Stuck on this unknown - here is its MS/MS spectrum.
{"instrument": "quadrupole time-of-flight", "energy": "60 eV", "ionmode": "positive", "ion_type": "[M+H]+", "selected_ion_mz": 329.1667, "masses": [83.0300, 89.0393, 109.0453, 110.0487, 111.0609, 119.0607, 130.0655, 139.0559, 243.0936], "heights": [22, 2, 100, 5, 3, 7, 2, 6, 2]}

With [M+H]+ as the ion type, we get M = 329.1667 - 1.0073 = 328.1594.
Mass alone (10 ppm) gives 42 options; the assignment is C19H21FN2O2, error +2.2 ppm, RDBE 10.
With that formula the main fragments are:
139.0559 C8H8FO+, loss of C11H14N2O
119.0607 C7H7N2+, loss of C12H15FO2
109.0453 C7H6F+, loss of C12H16N2O2; fluorobenzyl
83.0300 C5H4F+, loss of C14H18N2O2
Fragments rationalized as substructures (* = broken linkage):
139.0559 *Cc1cc(F)ccc1OC
109.0453 *Cc1cc(F)ccc1*
Identified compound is 1-{5-[(5-fluoro-2-methoxyphenyl)methyl]-2,3,4,5-tetrahydro-1H-1,5-benzodiazepin-1-yl}ethan-1-one; C19H21FN2O2; COc1ccc(F)cc1CN1CCCN(C(C)=O)c2ccccc21
